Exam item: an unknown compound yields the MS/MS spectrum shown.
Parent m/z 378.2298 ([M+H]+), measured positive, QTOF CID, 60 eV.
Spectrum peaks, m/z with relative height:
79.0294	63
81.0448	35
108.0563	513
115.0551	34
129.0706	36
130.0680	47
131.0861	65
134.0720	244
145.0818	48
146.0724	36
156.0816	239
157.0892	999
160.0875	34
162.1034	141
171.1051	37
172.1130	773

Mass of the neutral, [M+H]+ basis: 378.2298 - 1.0073 = 377.2225 Da
Candidates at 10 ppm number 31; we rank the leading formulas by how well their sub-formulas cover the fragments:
C19H28FN5O2 -0.5 ppm, 97%
C20H32N3O2P -1.8 ppm, 97%
C22H27N5O +2.6 ppm, 97%
Tied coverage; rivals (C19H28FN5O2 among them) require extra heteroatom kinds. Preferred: C22H27N5O, +2.6 ppm, RDBE 12.
Major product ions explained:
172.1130 C12H14N+, loss of C10H14N4O
162.1034 C9H12N3+, loss of C13H16N2O
157.0892 C11H11N+, loss of C11H17N4O
156.0816 C11H10N+, loss of C11H18N4O
134.0720 C7H8N3+, loss of C15H20N2O
108.0563 C5H6N3+, loss of C17H22N2O
79.0294 C4H3N2+, loss of C18H25N3O
Cleaved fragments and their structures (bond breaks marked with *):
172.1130 *CCc1cn(C)c2cc(C)ccc12
162.1034 *C1CCN(c2cnccn2)CC1
157.0892 *Cc1cn(C)c2cc(C)ccc12
156.0816 *Cc1cn(C)c2cc(C)ccc12
What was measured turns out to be Cc1ccc2c(CCNC(=O)C3CCN(c4cnccn4)CC3)cn(C)c2c1, i.e. C22H27N5O.
